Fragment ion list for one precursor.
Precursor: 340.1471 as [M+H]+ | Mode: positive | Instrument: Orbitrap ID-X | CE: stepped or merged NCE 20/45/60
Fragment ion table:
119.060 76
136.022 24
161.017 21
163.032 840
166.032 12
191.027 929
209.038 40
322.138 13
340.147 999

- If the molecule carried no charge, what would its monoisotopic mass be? 339.1405
- Which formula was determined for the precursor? C19H22N3OS+
- Which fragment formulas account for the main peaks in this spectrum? 191.027 C9H7N2OS+, 163.032 C8H7N2S+
- What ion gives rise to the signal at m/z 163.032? C8H7N2S+
- Neutral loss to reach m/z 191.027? C10H15N
- MolecularFormula: C19H21N3OS
- What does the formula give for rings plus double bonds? 11
- Structural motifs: amide; aniline nitrogen; benzene ring; pyridine; thiophene
- Report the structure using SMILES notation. Cc1ccc2c(N)c(C(=O)Nc3ccc(C(C)(C)C)cc3)sc2n1
